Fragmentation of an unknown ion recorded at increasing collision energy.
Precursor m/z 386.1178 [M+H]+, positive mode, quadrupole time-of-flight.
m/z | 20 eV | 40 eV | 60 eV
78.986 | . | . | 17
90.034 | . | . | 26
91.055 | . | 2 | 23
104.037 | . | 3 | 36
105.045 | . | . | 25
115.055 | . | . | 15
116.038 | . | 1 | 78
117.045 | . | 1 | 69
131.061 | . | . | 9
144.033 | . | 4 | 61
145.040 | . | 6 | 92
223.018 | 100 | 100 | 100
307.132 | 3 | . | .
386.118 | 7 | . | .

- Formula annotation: C19H19N3O4S
- Candidate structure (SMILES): c1ccn2c(S(C)(=O)=O)nc(C(=O)NC3(c4cccc(OC)c4)CC3)c2c1
